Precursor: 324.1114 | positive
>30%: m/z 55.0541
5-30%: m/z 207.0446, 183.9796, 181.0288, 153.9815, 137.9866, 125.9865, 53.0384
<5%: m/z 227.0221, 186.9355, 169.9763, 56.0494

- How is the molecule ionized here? [M+H]+
- Possible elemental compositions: C15H18ClN3O3 (+1.4 ppm), C12H22Cl2F3NO (+3.3 ppm), C9H19F2NO9 (+4.1 ppm); 28 CHNOPSFCl formulas within 5 ppm
- Molecular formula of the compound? C15H18ClN3O3
- What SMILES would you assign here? O=C(c1ccc([N+](=O)[O-])cc1Cl)N1CCN(CC2CC2)CC1
- MS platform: Orbitrap ID-X
- Energy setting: NCE 60%
